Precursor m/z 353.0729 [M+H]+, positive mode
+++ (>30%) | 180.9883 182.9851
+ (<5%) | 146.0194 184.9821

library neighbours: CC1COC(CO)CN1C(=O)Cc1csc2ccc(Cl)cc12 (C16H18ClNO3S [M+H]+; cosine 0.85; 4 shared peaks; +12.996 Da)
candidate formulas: C12H20Cl2F2O5 (+0.1 ppm), C16H17ClN2O3S (+2.2 ppm), C8H12F4N4O7 (+4.0 ppm), C19H13FN2O2S (-7.3 ppm), C12H19Cl2N4O2P (+9.5 ppm); 138 CHNOPSFCl formulas within 10 ppm
formula: C16H17ClN2O3S
fragments: 180.9883 C9H6ClS+
smiles: COC(=O)CC1C(=O)NCCN1Cc1sc2ccccc2c1Cl
instrument: Bruker timsTOF Pro 2
collision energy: 40 eV
ccs: 176.0
